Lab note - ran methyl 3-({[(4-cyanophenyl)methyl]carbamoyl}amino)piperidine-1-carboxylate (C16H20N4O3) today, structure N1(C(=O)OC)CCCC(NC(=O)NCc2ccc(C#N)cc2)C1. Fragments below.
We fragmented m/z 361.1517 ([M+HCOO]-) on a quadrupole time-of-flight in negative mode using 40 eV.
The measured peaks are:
[102.035, 999]
[125.072, 203]
[131.061, 84]
[157.040, 227]
